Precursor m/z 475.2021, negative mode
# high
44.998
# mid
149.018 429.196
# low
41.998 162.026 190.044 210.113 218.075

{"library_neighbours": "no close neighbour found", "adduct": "[M+HCOO]-", "neutral_mass": "430.2039", "candidate_formulas": "C22H30N4O3S (+0.1 ppm), C15H30N10OS2 (-1.5 ppm), C19H28F6N2O2 (-3.7 ppm); 63 CHNOPSFCl formulas within 5 ppm", "formula": "C22H30N4O3S", "fragments": "429.196 C22H29N4O3S-; 149.018 C7H5N2S-; 44.998 CHO2-", "smiles": "CCOC(=O)C1CCC(CNC(=O)N2CCCn3nc(-c4cccs4)cc3C2)CC1", "instrument": "Orbitrap ID-X, MSn scans merged into one pseudo-MS2", "collision_energy": "stepped or merged NCE 15/20/40/60"}
